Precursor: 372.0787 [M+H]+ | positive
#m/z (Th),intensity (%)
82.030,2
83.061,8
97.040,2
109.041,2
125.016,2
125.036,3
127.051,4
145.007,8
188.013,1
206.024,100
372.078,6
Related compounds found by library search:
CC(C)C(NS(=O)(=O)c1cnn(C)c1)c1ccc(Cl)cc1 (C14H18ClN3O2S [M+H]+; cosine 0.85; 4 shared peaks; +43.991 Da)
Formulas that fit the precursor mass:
C10H21ClF3N3O2S2 (-0.4 ppm), C15H18ClN3O4S (+2.1 ppm), C29H9N (-5.6 ppm); 146 CHNOPSFCl formulas within 10 ppm
Which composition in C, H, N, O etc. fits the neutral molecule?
C15H18ClN3O4S
Present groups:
carboxylic acid; sulfonamide; benzene ring; pyrazole; aryl chloride
Translate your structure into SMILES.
Cn1ncc(C(=O)O)c1S(=O)(=O)NC(C)(C)Cc1ccccc1Cl
Which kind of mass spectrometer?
Bruker timsTOF Pro 2
Energy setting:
20/40/60 eV combined
CCS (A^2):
177.1
